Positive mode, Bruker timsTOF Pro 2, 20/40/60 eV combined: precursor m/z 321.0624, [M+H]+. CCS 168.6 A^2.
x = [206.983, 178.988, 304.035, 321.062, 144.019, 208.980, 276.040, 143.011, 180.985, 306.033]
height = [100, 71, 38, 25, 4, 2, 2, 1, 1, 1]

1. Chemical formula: C13H12ClF3N2O2
2. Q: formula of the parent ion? C13H13ClF3N2O2+
3. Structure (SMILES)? NC(=O)C1CCN(C(=O)c2cc(Cl)cc(C(F)(F)F)c2)C1
